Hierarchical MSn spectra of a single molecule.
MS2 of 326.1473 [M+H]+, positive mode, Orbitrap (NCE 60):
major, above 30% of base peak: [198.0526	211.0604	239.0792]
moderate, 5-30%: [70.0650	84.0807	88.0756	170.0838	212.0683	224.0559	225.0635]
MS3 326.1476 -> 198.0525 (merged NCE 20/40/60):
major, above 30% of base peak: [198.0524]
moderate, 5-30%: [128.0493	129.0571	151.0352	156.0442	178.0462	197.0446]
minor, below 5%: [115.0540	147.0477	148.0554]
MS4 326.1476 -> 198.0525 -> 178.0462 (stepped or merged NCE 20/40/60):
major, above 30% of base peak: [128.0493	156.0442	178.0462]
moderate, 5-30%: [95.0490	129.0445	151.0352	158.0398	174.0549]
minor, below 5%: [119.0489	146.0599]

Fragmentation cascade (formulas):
C16H19F3N3O+ -(C6H12N2O)-> C10H7F3N+ -(FH)-> C10H6F2N+
formula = C16H18F3N3O
smiles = OCCN1CCN(c2ccnc3cc(C(F)(F)F)ccc23)CC1
